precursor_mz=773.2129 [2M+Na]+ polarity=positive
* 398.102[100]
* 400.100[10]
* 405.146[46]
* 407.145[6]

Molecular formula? C17H20F3NO3S
Instrument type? Bruker timsTOF Pro 2
Collision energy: 20/40/60 eV combined
CCS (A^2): 260.8
